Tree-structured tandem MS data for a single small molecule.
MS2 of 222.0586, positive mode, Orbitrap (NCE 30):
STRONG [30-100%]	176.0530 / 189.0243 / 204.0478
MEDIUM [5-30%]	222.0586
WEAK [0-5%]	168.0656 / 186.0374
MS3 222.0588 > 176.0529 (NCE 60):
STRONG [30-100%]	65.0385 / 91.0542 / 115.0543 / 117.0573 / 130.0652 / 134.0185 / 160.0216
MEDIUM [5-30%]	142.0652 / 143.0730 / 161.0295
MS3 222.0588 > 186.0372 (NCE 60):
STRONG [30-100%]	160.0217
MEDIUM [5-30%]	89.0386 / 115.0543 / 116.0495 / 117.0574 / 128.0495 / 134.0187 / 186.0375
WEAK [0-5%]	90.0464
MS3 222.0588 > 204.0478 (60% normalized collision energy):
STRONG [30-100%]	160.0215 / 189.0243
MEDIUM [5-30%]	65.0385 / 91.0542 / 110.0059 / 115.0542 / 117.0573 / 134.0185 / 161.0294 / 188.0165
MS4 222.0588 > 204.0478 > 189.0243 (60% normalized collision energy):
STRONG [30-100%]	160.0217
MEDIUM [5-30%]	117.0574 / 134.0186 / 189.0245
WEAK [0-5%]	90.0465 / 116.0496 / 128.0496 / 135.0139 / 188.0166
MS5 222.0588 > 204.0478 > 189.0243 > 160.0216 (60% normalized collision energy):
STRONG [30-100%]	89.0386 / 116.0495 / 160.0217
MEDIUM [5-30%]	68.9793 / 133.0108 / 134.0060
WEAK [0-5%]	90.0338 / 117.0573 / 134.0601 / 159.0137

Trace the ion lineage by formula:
C11H12NO2S+ -(CH2O2)-> C10H10NS+
C11H12NO2S+ -(H4O2)-> C11H8NS+
C11H12NO2S+ -(H2O)-> C11H10NOS+ -(CH3)-> C10H7NOS+ -(CHO)-> C9H6NS+
Adduct	[M+H]+
Formula	C11H11NO2S
Smiles	Cc1ccc(C)n1-c1ccsc1C(=O)O
